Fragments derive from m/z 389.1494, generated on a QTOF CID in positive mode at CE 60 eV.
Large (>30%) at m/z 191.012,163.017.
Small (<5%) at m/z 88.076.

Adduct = [M+H]+
Formula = C18H20F4N2O3
Fragments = 163.017 C7H3F4+
Groups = amide; benzene ring; piperidine; morpholine; trifluoromethyl; aryl fluoride
Name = 4-{1-[4-fluoro-3-(trifluoromethyl)benzoyl]piperidine-3-carbonyl}morpholine
Smiles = O=C(c1ccc(F)c(C(F)(F)F)c1)N1CCCC(C(=O)N2CCOCC2)C1
